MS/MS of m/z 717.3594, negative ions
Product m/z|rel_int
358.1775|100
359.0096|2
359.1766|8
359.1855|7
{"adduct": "[2M-H]-", "neutral_mass": "359.1845", "formula": "C19H25N3O4", "fragments": "358.1775 C19H24N3O4-", "instrument": "Bruker timsTOF Pro 2", "collision_energy": "20 eV", "ccs": "259.0"}
